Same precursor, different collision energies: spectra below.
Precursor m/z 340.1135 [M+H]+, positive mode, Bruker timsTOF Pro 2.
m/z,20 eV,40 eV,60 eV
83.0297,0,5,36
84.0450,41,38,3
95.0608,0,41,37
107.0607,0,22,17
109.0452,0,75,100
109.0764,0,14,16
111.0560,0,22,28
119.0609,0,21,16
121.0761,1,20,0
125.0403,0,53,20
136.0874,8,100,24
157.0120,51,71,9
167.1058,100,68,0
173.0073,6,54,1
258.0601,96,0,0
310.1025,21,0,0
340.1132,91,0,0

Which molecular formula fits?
C15H18FN3O3S
Structure, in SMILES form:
Cc1ccc(S(=O)(=O)NC2CCOC2c2cnn(C)c2)c(F)c1
